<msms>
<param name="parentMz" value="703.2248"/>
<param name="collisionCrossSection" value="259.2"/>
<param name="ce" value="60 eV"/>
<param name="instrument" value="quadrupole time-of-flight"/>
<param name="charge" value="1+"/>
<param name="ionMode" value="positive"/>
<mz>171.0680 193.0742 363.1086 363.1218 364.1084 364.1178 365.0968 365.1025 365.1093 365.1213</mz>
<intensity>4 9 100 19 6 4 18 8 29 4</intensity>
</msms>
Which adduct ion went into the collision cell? [2M+Na]+
What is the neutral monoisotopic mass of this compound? 340.1190
Formula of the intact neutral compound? C16H21ClN2O4
Formula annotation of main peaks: 171.0680 C8H12ClN2+
Annotation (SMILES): COC(=O)C1CCN(C(=O)CNc2cc(Cl)ccc2OC)CC1
